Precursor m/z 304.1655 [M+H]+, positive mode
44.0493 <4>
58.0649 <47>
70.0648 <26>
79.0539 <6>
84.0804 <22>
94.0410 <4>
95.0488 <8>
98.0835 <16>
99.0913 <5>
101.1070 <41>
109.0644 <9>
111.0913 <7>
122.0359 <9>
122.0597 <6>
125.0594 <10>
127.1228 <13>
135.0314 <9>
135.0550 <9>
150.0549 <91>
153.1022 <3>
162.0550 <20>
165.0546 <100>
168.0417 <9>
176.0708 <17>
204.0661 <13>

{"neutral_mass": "303.1583", "candidate_formulas": "C16H21N3O3 (-0.2 ppm), C14H23F2N3S (+0.5 ppm), C10H22N7O2P (+3.2 ppm); 12 CHNOPSFCl formulas within 5 ppm", "formula": "C16H21N3O3", "precursor_ion": "C16H22N3O3+", "diagnostic_ions": "70.0648 = pyrrolinium (proline/pyrrolidine immonium)", "smiles": "C1(=O)CC(N2CCN(C)CC2)C(=O)N1c1cccc(OC)c1", "instrument": "Orbitrap ID-X", "collision_energy": "NCE 60%"}
